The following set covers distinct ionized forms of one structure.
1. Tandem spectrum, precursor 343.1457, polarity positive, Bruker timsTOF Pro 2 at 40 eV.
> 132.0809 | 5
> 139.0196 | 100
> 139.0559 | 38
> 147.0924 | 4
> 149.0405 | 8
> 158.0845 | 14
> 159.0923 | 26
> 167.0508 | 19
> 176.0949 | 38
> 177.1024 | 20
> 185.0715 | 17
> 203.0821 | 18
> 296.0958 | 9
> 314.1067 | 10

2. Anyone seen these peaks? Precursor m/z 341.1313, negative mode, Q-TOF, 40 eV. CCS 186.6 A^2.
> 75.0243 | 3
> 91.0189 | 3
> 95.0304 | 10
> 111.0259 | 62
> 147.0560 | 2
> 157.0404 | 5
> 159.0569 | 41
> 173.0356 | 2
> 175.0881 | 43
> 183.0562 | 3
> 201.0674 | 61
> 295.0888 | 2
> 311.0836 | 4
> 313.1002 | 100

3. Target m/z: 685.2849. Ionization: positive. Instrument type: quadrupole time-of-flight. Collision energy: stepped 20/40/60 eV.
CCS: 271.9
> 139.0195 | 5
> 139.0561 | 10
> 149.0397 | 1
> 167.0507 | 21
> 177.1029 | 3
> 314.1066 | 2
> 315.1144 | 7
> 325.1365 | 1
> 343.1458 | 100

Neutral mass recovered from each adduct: 342.1384 from 343.1457 as [M+H]+; 342.1386 from 341.1313 as [M-H]-; 342.1388 from 685.2849 as [2M+H]+.
- State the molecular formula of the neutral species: C19H19FN2O3
- Top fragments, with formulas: from the [M+H]+ precursor, 177.1024 C10H13N2O+; 176.0949 C10H12N2O+; 167.0508 C9H8FO2+; 139.0559 C8H8FO+; 139.0196 C7H4FO2+
- Assigned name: 2-ethoxy-3-fluoro-N-(2-oxo-2,3,4,5-tetrahydro-1H-1-benzazepin-7-yl)benzamide
- Structure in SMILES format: CCOc1c(F)cccc1C(=O)Nc1ccc2c(c1)CCCC(=O)N2
